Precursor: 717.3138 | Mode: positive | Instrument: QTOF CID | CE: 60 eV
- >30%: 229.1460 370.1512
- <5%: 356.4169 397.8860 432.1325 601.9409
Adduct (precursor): [2M+Na]+. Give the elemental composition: C21H21N3O2.
